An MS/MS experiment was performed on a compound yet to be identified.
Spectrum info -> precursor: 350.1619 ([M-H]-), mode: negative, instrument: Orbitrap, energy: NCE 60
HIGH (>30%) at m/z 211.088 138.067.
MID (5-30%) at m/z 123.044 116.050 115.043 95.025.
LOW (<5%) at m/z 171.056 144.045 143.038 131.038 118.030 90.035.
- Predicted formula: C19H21N5O2
- Predicted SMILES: CN(C)c1cncc(OC2CCN(C(=O)c3ccc4[nH]ccc4c3)C2)n1
